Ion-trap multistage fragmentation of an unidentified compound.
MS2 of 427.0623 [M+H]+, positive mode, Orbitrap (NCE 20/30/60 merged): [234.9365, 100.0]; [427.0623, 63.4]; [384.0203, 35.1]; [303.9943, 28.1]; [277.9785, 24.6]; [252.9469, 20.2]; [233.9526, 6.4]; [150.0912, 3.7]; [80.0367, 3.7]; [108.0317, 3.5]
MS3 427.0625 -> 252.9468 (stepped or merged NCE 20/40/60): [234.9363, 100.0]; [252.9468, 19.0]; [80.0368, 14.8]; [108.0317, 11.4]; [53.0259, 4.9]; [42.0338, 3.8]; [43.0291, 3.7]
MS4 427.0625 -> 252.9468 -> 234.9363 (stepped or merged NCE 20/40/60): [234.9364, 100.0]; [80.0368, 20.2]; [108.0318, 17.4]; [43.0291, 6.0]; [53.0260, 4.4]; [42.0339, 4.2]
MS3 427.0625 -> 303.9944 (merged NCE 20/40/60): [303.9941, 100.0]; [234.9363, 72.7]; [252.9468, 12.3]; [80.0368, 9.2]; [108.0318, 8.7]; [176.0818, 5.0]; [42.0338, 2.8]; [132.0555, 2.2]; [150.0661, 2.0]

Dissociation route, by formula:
C16H20IN4O2+ -(C7H9NO)-> C9H11IN3O+
{"formula": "C16H19IN4O2", "smiles": "COc1ccccc1N1CCN(C(=O)c2c(I)cnn2C)CC1", "name": "(4-iodo-1-methyl-1H-pyrazol-5-yl)[4-(2-methoxyphenyl)piperazin-1-yl]methanone"}
